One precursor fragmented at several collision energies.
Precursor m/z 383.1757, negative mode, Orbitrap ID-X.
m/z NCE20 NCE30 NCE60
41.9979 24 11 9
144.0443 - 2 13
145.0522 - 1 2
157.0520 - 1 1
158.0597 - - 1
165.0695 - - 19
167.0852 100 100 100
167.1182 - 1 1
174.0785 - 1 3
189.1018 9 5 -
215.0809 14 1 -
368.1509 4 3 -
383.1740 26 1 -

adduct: [M-H]-
fragments: 215.0809 C12H11N2O2-, 167.0852 C13H11-, 165.0695 C13H9-, 144.0443 C9H6NO-, 41.9979 CNO-
formula: C25H24N2O2
class: Benzene and substituted derivatives / Diphenylmethanes
smiles: COc1ccc2[nH]cc(CCNC(=O)C(c3ccccc3)c3ccccc3)c2c1
